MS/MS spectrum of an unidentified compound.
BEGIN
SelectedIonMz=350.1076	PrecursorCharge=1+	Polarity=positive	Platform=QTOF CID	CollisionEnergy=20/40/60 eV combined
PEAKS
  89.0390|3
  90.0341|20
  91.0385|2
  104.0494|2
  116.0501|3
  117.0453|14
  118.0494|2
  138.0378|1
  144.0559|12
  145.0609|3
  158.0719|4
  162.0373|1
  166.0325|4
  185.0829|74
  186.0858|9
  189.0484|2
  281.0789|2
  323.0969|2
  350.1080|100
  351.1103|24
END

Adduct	[M+H]+
Precursor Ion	C18H16N5OS+
Formula	C18H15N5OS
Smiles	c1ncnn1-c1ccc(Oc2nc(C)nc3sc4c(c23)CCC4)cc1
